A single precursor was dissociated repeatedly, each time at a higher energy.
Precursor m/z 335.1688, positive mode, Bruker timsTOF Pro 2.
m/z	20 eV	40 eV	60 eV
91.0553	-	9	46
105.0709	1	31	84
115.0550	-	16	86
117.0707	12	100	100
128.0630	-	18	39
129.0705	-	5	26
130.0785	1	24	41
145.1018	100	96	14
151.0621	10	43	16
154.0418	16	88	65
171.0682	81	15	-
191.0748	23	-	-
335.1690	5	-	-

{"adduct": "[M+H]+", "fragments": "191.0748 C6H9F2N4O+, 171.0682 C6H8FN4O+, 154.0418 C6H5FN3O+, 151.0621 C6H7N4O+, 130.0785 C5H9FN3+", "formula": "C17H20F2N4O", "smiles": "Cc1cccc(C2(NC(=O)Nc3cnn(C)c3C(F)F)CCC2)c1"}
